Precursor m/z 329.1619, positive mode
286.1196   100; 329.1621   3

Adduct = [M+H]+
Formula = C17H20N4O3
Fragments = 286.1196 C15H16N3O3+
Smiles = COCCn1ccc(NC(=O)C2CN(C)C(=O)c3ccccc32)n1
Instrument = Bruker timsTOF Pro 2
Collision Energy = 20 eV
Ccs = 175.8
